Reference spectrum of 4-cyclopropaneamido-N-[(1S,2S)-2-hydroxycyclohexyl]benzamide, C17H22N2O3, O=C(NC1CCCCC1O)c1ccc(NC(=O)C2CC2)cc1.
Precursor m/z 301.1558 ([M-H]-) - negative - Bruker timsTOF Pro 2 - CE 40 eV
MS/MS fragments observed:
       m/z     I(rel) annotation
   92.0493         25     C6H6N-
  159.0695          8   C10H9NO-
  185.0715         25  C11H9N2O-
  227.1182          5 C14H15N2O-
  256.1373          5
  301.1554        100 C17H21N2O3-
CCS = 195.9
